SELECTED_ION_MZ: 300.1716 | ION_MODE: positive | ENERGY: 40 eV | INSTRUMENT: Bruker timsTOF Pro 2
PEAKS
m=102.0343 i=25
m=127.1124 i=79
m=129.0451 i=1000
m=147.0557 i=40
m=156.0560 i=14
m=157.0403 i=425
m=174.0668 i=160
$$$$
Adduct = [M+H]+
Neutral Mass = 299.1634
Candidate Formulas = C17H21N3O2 (+3.2 ppm), C13H27ClFNO3 (-6.8 ppm), C12H21F4N3O (+7.5 ppm), C14H25N3O2S (-8.1 ppm), C14H22F5N (-9.8 ppm); 22 CHNOPSFCl formulas within 10 ppm
Formula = C17H21N3O2
Smiles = CC(C)(NC(=O)c1nccc2cccnc12)C1CCCCO1
